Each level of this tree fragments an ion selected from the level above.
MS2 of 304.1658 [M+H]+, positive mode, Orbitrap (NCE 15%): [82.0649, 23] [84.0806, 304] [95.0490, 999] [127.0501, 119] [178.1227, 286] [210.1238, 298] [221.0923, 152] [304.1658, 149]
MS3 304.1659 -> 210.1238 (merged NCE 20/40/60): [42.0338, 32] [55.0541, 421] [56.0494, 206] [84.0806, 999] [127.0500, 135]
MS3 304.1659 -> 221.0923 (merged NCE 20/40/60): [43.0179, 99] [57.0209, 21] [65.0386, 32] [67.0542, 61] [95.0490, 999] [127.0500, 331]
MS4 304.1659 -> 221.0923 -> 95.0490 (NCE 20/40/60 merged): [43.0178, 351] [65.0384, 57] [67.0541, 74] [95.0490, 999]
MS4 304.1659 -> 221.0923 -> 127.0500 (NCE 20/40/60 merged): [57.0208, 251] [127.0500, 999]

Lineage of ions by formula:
C16H22N3O3+ -(C6H6O)-> C10H16N3O2+
1. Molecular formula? C16H21N3O3
2. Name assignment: 5-methoxy-2-({1-[(5-methylfuran-2-yl)methyl]piperidin-4-yl}oxy)pyrimidine
3. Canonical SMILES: COc1cnc(OC2CCN(Cc3ccc(C)o3)CC2)nc1
